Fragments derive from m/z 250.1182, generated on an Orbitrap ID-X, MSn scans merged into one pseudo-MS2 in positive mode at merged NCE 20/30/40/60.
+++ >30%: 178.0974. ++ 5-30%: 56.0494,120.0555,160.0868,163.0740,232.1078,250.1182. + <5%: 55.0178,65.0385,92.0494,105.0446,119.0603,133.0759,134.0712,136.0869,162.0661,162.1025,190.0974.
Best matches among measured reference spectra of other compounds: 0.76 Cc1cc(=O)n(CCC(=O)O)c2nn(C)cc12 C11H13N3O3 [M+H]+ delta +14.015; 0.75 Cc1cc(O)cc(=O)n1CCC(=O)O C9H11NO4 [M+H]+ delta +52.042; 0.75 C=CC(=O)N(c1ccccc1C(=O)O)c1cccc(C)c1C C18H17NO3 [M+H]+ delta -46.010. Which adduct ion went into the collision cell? [M+H]+. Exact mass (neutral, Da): 249.1113. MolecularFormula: C12H15N3O3. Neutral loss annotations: H2O (water) to 232.1078. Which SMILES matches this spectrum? Cc1cc(=O)n(CCC(=O)O)c2nn(C)c(C)c12.
